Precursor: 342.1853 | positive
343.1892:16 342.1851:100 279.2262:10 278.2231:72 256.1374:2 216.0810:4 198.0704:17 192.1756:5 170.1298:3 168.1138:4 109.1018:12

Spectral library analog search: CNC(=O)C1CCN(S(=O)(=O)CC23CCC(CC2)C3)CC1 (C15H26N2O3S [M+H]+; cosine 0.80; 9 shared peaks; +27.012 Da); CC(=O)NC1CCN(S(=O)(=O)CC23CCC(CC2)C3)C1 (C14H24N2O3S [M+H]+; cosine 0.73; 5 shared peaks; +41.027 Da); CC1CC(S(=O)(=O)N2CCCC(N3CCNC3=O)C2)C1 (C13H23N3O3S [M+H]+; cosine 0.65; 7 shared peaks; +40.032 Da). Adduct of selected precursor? [M+H]+. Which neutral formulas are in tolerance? C9H27N9OS2 (+0.1 ppm), C16H27N3O3S (+2.1 ppm), C16H30ClF2NS (+7.2 ppm); 41 CHNOPSFCl formulas within 10 ppm. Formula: C16H27N3O3S. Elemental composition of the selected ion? C16H28N3O3S+. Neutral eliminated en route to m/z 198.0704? C8H16O2. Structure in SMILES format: C1(N2CCNC2=O)CCCN(S(=O)(=O)CC23CCC(CC2)C3)C1. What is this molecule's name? 1-[1-({bicyclo[2.2.1]heptan-1-yl}methanesulfonyl)piperidin-3-yl]imidazolidin-2-one. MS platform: Bruker timsTOF Pro 2. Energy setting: 20 eV. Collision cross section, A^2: 180.1.
